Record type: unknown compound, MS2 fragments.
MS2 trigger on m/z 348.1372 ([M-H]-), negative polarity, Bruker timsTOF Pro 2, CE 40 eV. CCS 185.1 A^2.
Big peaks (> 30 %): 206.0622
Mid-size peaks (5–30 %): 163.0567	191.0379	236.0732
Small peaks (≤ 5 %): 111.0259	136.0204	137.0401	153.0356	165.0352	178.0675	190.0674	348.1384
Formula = C17H20FN3O4
Smiles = N(C(=O)c1cccc(F)c1O)C1(c2nc(C(C)C)no2)CCOCC1
